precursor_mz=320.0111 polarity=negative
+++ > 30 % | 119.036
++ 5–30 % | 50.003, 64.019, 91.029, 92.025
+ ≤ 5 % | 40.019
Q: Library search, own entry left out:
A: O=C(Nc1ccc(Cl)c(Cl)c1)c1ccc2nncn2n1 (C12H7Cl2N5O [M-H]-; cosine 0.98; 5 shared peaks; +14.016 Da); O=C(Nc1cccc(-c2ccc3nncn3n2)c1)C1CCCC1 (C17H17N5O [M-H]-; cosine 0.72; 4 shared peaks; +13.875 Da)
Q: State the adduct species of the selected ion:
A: [M-H]-
Q: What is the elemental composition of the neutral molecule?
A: C13H9Cl2N5O
Q: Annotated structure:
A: O=C(NCc1ccc(Cl)cc1Cl)c1ccc2nncn2n1
Q: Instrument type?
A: Orbitrap ID-X
Q: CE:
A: 60% (normalized)
